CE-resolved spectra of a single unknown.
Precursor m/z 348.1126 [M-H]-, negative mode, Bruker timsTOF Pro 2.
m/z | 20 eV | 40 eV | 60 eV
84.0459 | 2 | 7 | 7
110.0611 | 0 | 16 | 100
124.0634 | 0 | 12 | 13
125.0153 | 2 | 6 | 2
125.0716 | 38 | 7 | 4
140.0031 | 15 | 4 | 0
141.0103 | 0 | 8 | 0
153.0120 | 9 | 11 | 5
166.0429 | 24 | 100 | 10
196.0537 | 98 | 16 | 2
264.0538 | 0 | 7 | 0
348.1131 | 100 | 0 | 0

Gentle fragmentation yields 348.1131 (C17H19ClN3O3-) as the main ion, while stronger fragmentation makes 110.0611 (C6H8NO-) the main ion.
Which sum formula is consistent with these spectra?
C17H20ClN3O3
Molecular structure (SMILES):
CC(C)c1cc(NC(=O)N2CCOC(c3cccc(Cl)c3)C2)no1
